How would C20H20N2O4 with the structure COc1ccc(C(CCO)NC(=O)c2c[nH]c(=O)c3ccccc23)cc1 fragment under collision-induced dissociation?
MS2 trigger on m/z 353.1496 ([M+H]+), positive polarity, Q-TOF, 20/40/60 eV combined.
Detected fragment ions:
121.065 999
353.146 947
189.067 705
128.049 649
172.041 516
135.081 451
144.045 441
89.041 158
117.033 118
77.039 101
144.041 101
189.072 101
190.062 93
165.089 84
